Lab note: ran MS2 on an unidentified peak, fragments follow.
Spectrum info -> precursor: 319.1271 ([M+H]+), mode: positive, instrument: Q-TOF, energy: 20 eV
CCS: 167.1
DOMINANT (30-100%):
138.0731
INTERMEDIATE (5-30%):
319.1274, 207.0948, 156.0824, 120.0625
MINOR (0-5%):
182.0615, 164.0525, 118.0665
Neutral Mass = 318.1191
Fragments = 207.0948 C8H13F2N2O2+, 164.0525 C6H8F2NO2+, 156.0824 C8H11FNO+, 138.0731 C5H10F2NO+, 120.0625 C5H8F2N+
Formula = C14H17F3N2O3
Rdbe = 6
Smiles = c1(OCCNC(=O)N2CC(F)(F)CC2CO)ccccc1F
Name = 4,4-difluoro-N-[2-(2-fluorophenoxy)ethyl]-2-(hydroxymethyl)pyrrolidine-1-carboxamide
